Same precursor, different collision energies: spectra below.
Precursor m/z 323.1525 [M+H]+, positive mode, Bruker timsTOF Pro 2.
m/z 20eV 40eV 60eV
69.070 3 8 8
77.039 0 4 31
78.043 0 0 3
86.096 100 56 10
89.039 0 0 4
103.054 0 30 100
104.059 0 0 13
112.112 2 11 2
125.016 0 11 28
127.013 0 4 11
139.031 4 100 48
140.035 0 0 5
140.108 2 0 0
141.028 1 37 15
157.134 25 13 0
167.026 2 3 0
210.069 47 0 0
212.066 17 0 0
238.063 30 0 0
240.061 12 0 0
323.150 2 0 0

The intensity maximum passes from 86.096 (C5H12N+) at low energy to 103.054 (C8H7+) at high energy.
{"fragments": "238.063 C12H13ClNO2+; 210.069 C11H13ClNO+; 157.134 C8H17N2O+; 139.031 C8H8Cl+; 125.016 C7H6Cl+; 112.112 C7H14N+; 103.054 C8H7+; 86.096 C5H12N+", "formula": "C17H23ClN2O2", "smiles": "Clc1ccccc1CCC(=O)NC(C)C(=O)NC1CCCC1"}
